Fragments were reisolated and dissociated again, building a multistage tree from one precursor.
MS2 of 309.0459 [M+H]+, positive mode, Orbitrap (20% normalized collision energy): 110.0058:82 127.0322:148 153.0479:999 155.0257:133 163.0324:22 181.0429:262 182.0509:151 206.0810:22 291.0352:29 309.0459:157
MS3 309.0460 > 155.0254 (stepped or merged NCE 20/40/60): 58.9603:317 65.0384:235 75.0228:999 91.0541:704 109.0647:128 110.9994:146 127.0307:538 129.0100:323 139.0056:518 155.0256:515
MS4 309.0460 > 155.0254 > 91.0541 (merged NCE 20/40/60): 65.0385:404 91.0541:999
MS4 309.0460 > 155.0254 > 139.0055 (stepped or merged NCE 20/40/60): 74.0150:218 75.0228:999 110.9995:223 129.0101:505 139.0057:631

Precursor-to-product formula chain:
C14H14ClN2O2S+ -(C6H6N2OS)-> C8H8ClO+ -(CHClO)-> C7H7+
Question: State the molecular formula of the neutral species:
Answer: C14H13ClN2O2S
Question: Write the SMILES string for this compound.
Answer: c1(OC(C)C(=O)NN=Cc2ccsc2)ccc(Cl)cc1
Question: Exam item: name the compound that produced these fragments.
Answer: 2-(4-chlorophenoxy)-N'-(3-thienylmethylene)propanohydrazide
